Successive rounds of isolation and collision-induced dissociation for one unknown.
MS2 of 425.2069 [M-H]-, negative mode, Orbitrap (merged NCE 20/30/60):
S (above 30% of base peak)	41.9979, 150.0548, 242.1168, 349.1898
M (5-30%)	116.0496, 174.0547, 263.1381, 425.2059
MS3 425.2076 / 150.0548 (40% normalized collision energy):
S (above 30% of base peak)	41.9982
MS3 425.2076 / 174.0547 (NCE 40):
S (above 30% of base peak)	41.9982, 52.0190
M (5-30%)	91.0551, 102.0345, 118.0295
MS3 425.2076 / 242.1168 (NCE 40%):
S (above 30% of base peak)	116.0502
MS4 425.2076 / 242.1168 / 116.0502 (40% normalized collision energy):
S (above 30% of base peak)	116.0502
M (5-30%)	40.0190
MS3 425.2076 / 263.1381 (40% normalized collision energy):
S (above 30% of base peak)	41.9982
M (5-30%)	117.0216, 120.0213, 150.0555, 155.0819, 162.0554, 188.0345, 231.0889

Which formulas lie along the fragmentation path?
C24H29N2O5-, minus C14H21NO3 gives C10H8NO2-
C24H29N2O5-, minus C9H13NO3 gives C15H16NO2-, minus C7H10O2 gives C8H6N-
C24H29N2O5-, minus C10H10O2 gives C14H19N2O3-
Formula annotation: C24H30N2O5
Enter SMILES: COC(=O)C(Cc1ccccc1)NC(=O)C(CC(C)C)NC(=O)c1ccc(OC)cc1
